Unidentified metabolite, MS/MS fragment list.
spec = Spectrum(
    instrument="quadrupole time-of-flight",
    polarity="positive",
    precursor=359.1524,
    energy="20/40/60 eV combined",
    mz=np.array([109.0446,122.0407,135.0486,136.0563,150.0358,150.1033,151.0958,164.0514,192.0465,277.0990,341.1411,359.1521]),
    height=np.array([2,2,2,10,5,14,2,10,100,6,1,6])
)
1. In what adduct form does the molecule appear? [M+H]+
2. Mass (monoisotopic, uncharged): 358.1441
3. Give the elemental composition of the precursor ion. C18H20FN4O3+
4. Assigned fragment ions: 192.0465 C10H7FNO2+, 164.0514 C9H7FNO+, 136.0563 C8H7FN+
5. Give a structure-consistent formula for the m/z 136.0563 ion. C8H7FN+
6. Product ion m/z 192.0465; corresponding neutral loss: C8H13N3O
7. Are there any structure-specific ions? 109.0446 = fluorobenzyl
8. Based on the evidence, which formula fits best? C18H19FN4O3
9. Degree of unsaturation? 11
10. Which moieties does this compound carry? amide, lactam, benzene ring, pyrazole, aryl fluoride
11. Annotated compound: 7-fluoro-N-[(2R,3S)-2-(1-methyl-1H-pyrazol-4-yl)oxolan-3-yl]-2-oxo-1,2,3,4-tetrahydroquinoline-6-carboxamide
12. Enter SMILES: c12cc(F)c(C(=O)NC3CCOC3c3cnn(C)c3)cc1CCC(=O)N2
